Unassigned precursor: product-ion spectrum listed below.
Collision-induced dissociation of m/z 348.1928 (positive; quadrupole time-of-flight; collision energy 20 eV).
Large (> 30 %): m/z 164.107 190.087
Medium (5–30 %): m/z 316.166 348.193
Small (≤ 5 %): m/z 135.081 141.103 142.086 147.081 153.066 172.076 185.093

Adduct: [M+H]+
Formula: C18H25N3O4
Smiles: COC(=O)N1CCC(NC(=O)N2CCc3ccc(OC)cc3C2)CC1
Name: methyl 4-[(7-methoxy-1,2,3,4-tetrahydroisoquinoline-2-carbonyl)amino]piperidine-1-carboxylate
